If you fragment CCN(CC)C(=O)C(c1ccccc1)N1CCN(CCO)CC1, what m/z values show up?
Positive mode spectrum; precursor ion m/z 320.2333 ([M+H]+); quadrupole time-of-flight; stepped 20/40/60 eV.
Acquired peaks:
[79.0546:2.6%, 91.0545:23.6%, 97.0763:4.1%, 99.0920:4.2%, 100.0762:8.4%, 105.0705:2.6%, 106.0658:3.2%, 128.0948:7.0%, 134.0971:7.6%, 146.0969:5.5%, 162.1284:40.6%, 219.1504:100.0%, 320.2348:72.7%]
